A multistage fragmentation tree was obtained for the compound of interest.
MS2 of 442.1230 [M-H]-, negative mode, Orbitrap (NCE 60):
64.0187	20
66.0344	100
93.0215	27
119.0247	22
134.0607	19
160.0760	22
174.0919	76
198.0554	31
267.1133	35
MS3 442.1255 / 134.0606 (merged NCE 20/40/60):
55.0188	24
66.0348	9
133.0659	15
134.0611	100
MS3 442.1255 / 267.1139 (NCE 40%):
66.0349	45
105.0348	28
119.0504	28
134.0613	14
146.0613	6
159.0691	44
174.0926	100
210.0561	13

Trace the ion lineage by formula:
C22H21FN3O4S-, minus C14H13FN2O3S gives C8H8NO-
C22H21FN3O4S-, minus C6H6FNO2S gives C16H15N2O2-
- Anyone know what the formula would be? C22H22FN3O4S
- Propose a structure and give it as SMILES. COc1ccc(CN(C(=O)c2cc(S(=O)(=O)Nc3ccccc3F)c[nH]2)C2CC2)cc1
